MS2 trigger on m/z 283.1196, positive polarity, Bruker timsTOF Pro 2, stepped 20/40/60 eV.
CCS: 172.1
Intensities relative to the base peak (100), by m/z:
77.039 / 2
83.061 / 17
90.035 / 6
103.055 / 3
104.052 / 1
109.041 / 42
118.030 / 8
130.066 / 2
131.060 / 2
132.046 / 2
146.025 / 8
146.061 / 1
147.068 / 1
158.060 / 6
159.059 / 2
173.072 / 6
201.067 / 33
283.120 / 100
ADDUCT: [M+H]+
FORMULA: C15H14N4O2
SMILES: Cc1cnc(-c2cccc(NC(=O)c3ccnn3C)c2)o1
